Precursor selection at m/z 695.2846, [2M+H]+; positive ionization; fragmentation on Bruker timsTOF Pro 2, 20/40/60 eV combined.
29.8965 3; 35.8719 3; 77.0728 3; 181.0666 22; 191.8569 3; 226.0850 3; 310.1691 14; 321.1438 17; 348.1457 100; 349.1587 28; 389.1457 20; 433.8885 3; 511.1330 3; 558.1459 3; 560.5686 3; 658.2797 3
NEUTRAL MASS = 347.1382
FORMULA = C19H17N5O2
FRAGMENTS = 348.1457 C19H18N5O2+
SMILES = NC(=O)c1cn(C2CN(C(=O)c3ccccc3-c3ccccc3)C2)nn1
